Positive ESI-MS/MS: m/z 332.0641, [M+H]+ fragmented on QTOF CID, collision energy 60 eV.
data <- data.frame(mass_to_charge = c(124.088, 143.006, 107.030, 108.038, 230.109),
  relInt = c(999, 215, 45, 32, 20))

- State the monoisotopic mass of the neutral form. 331.0558
- Candidate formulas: C13H15ClFN3O2S (+3.2 ppm), C12H15FN3O3PS (+3.8 ppm), C12H10N7O3P (-4.4 ppm), C10H11ClFN7O3 (-8.4 ppm); 85 CHNOPSFCl formulas within 10 ppm
- What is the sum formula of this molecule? C13H15ClFN3O2S
- Which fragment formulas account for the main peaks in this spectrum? 143.006 C7H5ClF+, 108.038 C7H5F+, 107.030 C7H4F+
- Elucidated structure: S(=O)(=O)(Cc1ccc(F)cc1Cl)Cc1nnc(CC)n1C
